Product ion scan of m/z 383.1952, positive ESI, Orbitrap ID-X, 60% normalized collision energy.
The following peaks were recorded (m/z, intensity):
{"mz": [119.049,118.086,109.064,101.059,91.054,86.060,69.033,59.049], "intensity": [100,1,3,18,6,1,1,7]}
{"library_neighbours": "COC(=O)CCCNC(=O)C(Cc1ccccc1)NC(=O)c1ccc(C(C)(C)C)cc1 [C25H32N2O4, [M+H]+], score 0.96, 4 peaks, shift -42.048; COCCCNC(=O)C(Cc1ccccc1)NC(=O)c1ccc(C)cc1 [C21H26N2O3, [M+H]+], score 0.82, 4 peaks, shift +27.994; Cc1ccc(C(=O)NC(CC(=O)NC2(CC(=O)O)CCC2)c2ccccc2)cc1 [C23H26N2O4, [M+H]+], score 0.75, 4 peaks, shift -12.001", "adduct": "[M+H]+", "candidate_formulas": "C15H28F6N2S (+0.5 ppm), C22H26N2O4 (-3.5 ppm), C25H28ClF (+4.1 ppm), C17H29ClF6 (+4.5 ppm); 37 CHNOPSFCl formulas within 5 ppm", "formula": "C22H26N2O4", "smiles": "COC(=O)CCCNC(=O)C(Cc1ccccc1)NC(=O)c1ccc(C)cc1"}
